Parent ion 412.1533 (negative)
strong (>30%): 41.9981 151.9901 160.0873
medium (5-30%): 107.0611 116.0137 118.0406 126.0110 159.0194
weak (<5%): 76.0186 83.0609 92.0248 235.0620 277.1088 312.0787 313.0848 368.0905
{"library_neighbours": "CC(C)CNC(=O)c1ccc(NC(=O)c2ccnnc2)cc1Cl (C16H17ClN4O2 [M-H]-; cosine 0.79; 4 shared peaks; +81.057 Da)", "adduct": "[M-H]-", "formula": "C21H24ClN5O2", "name": "N-{3-chloro-4-[(2-methylpropyl)carbamoyl]phenyl}-1-(propan-2-yl)-1H-pyrazolo[3,4-b]pyridine-5-carboxamide", "smiles": "CC(C)CNC(=O)c1ccc(NC(=O)c2cnc3c(cnn3C(C)C)c2)cc1Cl", "instrument": "Orbitrap ID-X", "collision_energy": "60% (normalized)"}
